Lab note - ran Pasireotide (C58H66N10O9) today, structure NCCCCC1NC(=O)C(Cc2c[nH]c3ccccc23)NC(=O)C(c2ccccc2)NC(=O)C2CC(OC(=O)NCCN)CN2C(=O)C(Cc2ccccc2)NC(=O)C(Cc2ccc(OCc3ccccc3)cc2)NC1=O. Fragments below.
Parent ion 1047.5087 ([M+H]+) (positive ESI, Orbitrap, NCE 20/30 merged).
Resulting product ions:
(129.102 100) <C6H13N2O+>
(159.092 96) <C10H11N2+>
(84.081 82)
(305.162 62)
(105.066 60) <C3H9N2O2+>
(298.156 50)
(315.184 42)
